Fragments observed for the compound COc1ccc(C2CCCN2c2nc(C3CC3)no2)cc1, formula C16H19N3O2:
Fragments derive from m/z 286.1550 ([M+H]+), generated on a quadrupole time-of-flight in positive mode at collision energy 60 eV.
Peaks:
mass=77.039, height=39 = C6H5+
mass=91.055, height=100 = C7H7+
mass=103.055, height=59 = C8H7+
mass=115.055, height=42 = C9H7+
mass=116.062, height=28 = C9H8+
mass=117.070, height=22 = C9H9+
mass=121.065, height=90 = C8H9O+
mass=127.055, height=29 = C10H7+
mass=128.062, height=47 = C10H8+
mass=129.070, height=27 = C10H9+
mass=131.050, height=78 = C9H7O+
mass=146.073, height=35 = C8H8N3+
